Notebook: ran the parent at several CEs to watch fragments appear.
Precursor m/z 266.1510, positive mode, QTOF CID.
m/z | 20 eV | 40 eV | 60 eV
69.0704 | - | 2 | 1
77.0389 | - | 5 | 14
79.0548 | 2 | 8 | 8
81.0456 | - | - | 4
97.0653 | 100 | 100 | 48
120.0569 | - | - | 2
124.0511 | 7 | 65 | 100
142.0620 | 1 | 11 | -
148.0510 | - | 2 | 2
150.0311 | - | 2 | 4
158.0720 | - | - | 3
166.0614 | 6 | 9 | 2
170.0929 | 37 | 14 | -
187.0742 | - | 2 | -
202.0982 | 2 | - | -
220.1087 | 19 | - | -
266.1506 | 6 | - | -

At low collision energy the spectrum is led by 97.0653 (C6H9O+); at high energy, 124.0511 (C5H6N3O+) takes over.
adduct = [M+H]+
fragments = 220.1087 C11H14N3O2+, 170.0929 C7H12N3O2+, 142.0620 C5H8N3O2+, 124.0511 C5H6N3O+, 97.0653 C6H9O+, 77.0389 C6H5+
formula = C13H19N3O3
smiles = C1(C(=O)Nc2nn(C)cc2C(=O)OCC)CC1(C)C
